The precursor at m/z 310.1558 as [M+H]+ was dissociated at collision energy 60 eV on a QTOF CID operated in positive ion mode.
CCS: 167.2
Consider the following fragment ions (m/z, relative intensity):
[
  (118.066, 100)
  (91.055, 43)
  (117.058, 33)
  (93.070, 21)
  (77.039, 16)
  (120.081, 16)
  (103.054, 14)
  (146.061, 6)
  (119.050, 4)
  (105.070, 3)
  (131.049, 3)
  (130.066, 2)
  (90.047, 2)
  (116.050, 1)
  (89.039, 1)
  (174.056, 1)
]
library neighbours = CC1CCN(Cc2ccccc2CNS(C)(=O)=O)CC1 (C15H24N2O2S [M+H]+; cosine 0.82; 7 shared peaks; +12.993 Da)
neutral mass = 309.1477
formula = C18H19N3O2
fragments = 146.061 C9H8NO+; 120.081 C8H10N+; 118.066 C8H8N+; 117.058 C8H7N+; 103.054 C8H7+; 93.070 C7H9+; 91.055 C7H7+; 77.039 C6H5+
groups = amide, urea, benzene ring
smiles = NC(=O)c1cccc(CCNC(=O)N2Cc3ccccc3C2)c1
